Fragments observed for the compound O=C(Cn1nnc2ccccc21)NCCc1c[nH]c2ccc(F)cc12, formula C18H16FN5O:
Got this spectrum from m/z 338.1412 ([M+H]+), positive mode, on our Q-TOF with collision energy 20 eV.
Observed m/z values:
149.072 31%
161.064 9% "C10H8FN+"
162.072 100% "C10H9FN+"
191.099 22% "C11H12FN2+"
237.083 5%
253.114 7%
265.114 38%
310.136 6%
Ion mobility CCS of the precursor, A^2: 172.3
